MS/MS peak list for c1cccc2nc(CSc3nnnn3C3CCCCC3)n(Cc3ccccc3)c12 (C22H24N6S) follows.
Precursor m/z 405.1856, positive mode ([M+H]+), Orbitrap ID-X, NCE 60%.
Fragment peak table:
91.054 / 999 [C7H7+]; 163.032 / 38 [C8H7N2S+]; 219.091 / 124 [C15H11N2+]; 221.107 / 124 [C15H13N2+]
